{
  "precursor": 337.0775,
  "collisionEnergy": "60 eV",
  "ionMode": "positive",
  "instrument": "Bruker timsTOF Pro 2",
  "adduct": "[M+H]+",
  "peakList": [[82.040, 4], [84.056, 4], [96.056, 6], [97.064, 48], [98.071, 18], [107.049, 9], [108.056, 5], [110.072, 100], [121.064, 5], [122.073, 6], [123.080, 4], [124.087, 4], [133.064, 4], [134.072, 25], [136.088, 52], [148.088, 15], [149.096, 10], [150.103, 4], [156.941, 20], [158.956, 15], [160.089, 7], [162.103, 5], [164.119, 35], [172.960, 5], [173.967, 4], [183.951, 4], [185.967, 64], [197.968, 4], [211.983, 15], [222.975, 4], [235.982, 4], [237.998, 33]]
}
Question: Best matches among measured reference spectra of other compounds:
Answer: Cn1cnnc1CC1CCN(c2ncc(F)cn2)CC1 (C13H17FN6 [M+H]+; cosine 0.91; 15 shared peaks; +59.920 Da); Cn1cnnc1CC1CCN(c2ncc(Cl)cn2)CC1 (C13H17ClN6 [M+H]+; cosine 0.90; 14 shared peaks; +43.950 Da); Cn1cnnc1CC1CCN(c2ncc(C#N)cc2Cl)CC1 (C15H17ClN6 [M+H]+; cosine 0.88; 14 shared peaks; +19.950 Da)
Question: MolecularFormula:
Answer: C13H17BrN6
Question: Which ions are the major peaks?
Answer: 185.967 C5H5BrN3+, 164.119 C9H14N3+, 136.088 C7H10N3+, 110.072 C5H8N3+, 97.064 C4H7N3+
Question: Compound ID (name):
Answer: 5-bromo-2-{4-[(4-methyl-4H-1,2,4-triazol-3-yl)methyl]piperidin-1-yl}pyrimidine
Question: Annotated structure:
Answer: Cn1cnnc1CC1CCN(c2ncc(Br)cn2)CC1
